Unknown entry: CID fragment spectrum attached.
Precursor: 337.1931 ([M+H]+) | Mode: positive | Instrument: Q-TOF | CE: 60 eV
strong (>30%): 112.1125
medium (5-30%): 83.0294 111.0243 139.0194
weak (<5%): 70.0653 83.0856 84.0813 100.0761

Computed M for [M+H]+: 337.1931 - 1.0073 = 336.1858
Tolerance 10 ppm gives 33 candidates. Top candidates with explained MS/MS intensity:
C11H25FN8OS +0.6 ppm, 100%
C18H25FN2O3 +2.7 ppm, 100%
C14H24N8S +4.0 ppm, 95%
Coverage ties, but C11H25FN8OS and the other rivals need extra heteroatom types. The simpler C18H25FN2O3 is right (+2.7 ppm; RDBE 7).
Diagnostic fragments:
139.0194 C7H4FO2+, loss of C11H22N2O
112.1125 C7H14N+, loss of C11H12FNO3
111.0243 C6H4FO+, loss of C12H22N2O2
83.0294 C5H4F+, loss of C13H22N2O3
Proposed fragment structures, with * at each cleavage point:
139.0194 *C(=O)c1cc(F)ccc1O
112.1125 *CCC1CCN(*)CC1
111.0243 *c1cc(F)ccc1O
What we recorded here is 4-fluoro-2-{4-[2-(morpholin-4-yl)ethyl]piperidine-1-carbonyl}phenol, with formula C18H25FN2O3 and SMILES O=C(c1cc(F)ccc1O)N1CCC(CCN2CCOCC2)CC1.
